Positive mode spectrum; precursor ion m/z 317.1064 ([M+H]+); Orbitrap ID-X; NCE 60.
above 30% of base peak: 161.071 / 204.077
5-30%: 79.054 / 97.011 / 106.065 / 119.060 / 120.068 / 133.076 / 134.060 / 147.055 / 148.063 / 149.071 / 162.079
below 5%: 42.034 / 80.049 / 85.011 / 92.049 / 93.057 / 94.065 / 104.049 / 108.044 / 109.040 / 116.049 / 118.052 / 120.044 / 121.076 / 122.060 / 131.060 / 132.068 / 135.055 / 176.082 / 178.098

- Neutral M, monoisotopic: 316.0994
- Composition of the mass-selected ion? C15H17N4O2S+
- Which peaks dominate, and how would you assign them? 204.077 C10H10N3O2+; 161.071 C9H9N2O+; 147.055 C8H7N2O+
- Formula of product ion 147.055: C8H7N2O+
- Anyone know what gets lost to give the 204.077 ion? C5H7NS
- State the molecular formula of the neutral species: C15H16N4O2S
- In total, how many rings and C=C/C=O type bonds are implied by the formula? 10
- What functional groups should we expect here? urea; furan; thiophene; pyrazole
- Inferred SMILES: Cn1nccc1-c1ccc(CNC(=O)NCc2cccs2)o1
